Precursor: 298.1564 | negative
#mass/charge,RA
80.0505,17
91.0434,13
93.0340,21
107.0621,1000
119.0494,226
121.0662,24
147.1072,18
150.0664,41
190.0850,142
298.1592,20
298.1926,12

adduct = [M-H]-
neutral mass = 299.1634
candidate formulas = C17H21N3O2 (+1.0 ppm), C12H24F3N3S (-2.1 ppm), C11H26ClN3O4 (+8.3 ppm), C13H27ClFNO3 (-8.9 ppm); 23 CHNOPSFCl formulas within 10 ppm
formula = C17H21N3O2
smiles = CC(CCc1ccc(O)cc1)NC(=O)c1ccnc(CN)c1
instrument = Bruker timsTOF Pro 2
collision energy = 40 eV
ccs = 169.6
